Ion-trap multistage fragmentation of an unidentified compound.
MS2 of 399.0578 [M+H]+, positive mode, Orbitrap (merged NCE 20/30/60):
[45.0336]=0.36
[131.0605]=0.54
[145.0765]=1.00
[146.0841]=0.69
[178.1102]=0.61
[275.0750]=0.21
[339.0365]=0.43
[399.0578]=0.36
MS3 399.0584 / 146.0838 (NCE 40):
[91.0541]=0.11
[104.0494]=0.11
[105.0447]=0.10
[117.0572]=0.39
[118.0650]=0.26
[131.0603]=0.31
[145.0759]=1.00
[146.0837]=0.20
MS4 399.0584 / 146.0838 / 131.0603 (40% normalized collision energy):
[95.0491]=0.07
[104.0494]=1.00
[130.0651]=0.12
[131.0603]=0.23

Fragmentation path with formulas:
C17H17ClFN2O4S+, minus C8H7ClFO4S gives C9H10N2+, minus CH3 gives C8H7N2+
Predicted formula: C17H16ClFN2O4S
Inferred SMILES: COCC(=O)N1CCc2c(NS(=O)(=O)c3cc(F)ccc3Cl)cccc21
